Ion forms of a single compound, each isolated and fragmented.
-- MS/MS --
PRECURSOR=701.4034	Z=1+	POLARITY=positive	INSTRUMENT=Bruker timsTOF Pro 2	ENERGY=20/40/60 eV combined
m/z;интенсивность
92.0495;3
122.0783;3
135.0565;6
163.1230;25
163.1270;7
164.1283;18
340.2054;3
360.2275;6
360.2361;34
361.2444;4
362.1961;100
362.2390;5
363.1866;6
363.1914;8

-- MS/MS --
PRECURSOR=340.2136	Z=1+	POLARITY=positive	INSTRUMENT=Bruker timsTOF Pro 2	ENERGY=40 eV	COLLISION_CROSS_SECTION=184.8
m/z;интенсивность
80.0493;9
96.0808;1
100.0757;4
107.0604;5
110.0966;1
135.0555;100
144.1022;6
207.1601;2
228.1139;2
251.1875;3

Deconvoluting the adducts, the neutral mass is 339.2071 from 701.4034 as [2M+Na]+; 339.2063 from 340.2136 as [M+H]+.
FORMULA	C19H25N5O
FRAGMENTS	from the [M+H]+ precursor, 135.0555 C7H7N2O+; 107.0604 C6H7N2+; 100.0757 C5H10NO+; 80.0493 C5H6N+
SMILES	CNc1ccc(C(=O)N(C)CC2CCN(C)C2c2cccnc2)cn1
